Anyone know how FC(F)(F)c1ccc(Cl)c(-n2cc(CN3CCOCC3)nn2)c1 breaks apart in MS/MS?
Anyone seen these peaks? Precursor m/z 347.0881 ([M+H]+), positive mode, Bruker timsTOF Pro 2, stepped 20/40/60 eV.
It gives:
[319.0824, 100]
[100.0766, 87] [C5H10NO+]
[232.0143, 83]
[347.0888, 48] [C14H15ClF3N4O+]
[178.9878, 36] [C7H3ClF3+]
[198.0532, 20]
[212.0076, 18]
[176.0312, 17]
[205.9984, 17]
[275.0564, 16]
[196.0372, 13]
[208.0144, 12]
[283.1057, 12]
[114.0922, 10]
[184.9972, 10]
